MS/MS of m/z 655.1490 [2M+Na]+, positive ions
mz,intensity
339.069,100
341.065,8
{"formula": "C15H13FN4OS", "instrument": "Bruker timsTOF Pro 2", "collision_energy": "20 eV", "ccs": "234.2"}
